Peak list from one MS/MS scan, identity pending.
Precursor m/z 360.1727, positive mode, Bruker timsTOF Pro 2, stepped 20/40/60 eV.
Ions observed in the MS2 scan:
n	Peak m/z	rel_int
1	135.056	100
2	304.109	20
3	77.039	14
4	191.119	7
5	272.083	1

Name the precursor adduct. [M+H]+. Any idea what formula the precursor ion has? C19H23FN3O3+. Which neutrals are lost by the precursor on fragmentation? C4H8 (butene) to 304.109. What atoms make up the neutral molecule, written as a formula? C19H22FN3O3. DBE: 10. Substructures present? ester, amide, methoxy, benzene ring, pyrazole, aryl fluoride. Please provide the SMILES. COC(=O)c1ccc(F)c(NC(=O)c2cc(C3CC3)n(C(C)(C)C)n2)c1. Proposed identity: methyl 3-(1-tert-butyl-5-cyclopropyl-1H-pyrazole-3-amido)-4-fluorobenzoate.
